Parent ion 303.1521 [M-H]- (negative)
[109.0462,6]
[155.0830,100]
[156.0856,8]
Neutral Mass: 304.1587
Formula: C17H21FN2O2
Precursor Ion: C17H20FN2O2-
Fragments: 155.0830 C7H11N2O2-, 109.0462 C7H6F-
Smiles: CN1C(=O)CCCC1C(=O)NC1CCCc2cc(F)ccc21
Instrument: Bruker timsTOF Pro 2
Collision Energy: 40 eV
Ccs: 172.8
